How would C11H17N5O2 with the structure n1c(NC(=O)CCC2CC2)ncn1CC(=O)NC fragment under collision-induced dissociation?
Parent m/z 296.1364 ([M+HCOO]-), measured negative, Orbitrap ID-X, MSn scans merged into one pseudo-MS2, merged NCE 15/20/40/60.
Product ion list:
**Large [above 30% of base peak]** 44.9977 / 68.0254 [C2H2N3-] / 97.0520 [C3H5N4-] / 137.0720 / 250.1310 [C11H16N5O2-]
**Medium [5-30%]** 41.0143 / 41.9983 [CNO-] / 68.0015 / 83.0362 [C2H3N4-] / 109.0156 [C3HN4O-] / 112.0768 [C6H10NO-] / 154.0735 [C5H8N5O-] / 179.0939 [C8H11N4O-]
**Small [below 5%]** 139.0877 / 178.0861 [C8H10N4O-]
